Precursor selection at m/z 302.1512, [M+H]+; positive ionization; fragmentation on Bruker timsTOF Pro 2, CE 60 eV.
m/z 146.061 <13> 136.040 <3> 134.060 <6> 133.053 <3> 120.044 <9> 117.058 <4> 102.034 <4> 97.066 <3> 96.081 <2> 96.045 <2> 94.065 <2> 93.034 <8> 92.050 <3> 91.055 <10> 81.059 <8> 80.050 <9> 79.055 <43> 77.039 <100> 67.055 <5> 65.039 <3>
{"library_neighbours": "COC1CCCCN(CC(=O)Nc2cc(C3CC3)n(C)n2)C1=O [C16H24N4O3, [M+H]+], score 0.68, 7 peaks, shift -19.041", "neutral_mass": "301.1426", "candidate_formulas": "C10H21F2N3O5 (-3.3 ppm), C16H19N3O3 (+4.3 ppm), C11H25FNO5P (-5.0 ppm), C11H17F2N7O (-7.8 ppm); 29 CHNOPSFCl formulas within 10 ppm", "formula": "C16H19N3O3", "precursor_ion": "C16H20N3O3+", "fragments": "146.061 C9H8NO+, 134.060 C8H8NO+, 120.044 C7H6NO+, 93.034 C6H5O+, 81.059 C5H7N+, 80.050 C5H6N+, 79.055 C6H7+, 77.039 C6H5+", "diagnostic_ions": "77.039 = phenyl", "smiles": "O=C(NCCc1noc2ccccc12)N1CC2C(CO)C2C1"}
